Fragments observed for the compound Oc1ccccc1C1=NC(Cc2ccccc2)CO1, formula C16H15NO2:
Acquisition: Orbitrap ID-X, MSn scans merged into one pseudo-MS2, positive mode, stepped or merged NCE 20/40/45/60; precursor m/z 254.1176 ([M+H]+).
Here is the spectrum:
Product m/z  rel. int.    label
--------------------------------------
254.118      100          C16H16NO2+
121.028      51           C7H5O2+
117.070      51           C9H9+
115.054      37           C9H7+
65.038       29           C5H5+
91.054       17           C7H7+
134.096      11           C9H12N+
89.038       9            C7H5+
138.054      7            C7H8NO2+
63.023       6            C5H3+
93.033       2            C6H5O+
